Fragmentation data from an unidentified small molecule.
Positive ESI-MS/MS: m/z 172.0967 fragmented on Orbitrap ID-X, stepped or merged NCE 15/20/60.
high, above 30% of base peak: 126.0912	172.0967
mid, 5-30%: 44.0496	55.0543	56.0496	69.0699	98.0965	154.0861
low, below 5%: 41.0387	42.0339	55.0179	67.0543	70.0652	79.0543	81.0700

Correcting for [M+H]+, the parent compound comes out at 172.0967 - 1.0073 = 171.0894 Da.
Within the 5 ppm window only C8H13NO3 is returned (error -0.7 ppm, RDBE 3).
Product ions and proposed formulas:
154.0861 C8H12NO2+, loss of water (H2O)
126.0912 C7H12NO+, loss of formic acid (or H2O + CO) (CH2O2)
98.0965 C6H12N+, loss of C2H2O3
69.0699 C5H9+, loss of C3H5NO3
56.0496 C3H6N+, loss of C5H8O3
55.0543 C4H7+, loss of C4H7NO3
44.0496 C2H6N+, loss of C6H8O3
Fragment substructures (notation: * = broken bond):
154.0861 *C(=O)CN1CCCCCC1=O
126.0912 *CN1CCCCCC1=O
69.0699 *CCCCC*
Identified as O=C(O)CN1CCCCCC1=O (molecular formula C8H13NO3).
